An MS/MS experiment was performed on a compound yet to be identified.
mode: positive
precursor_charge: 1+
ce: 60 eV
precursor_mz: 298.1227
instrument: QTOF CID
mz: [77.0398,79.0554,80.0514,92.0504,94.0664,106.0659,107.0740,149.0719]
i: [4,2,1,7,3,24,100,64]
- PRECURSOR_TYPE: [M+H]+
- Which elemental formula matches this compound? C13H19N3O3S
- Moieties: urea; pyridine
- Structure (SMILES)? Cc1ccc(CNC(=O)N(C)C2CCS(=O)(=O)C2)cn1
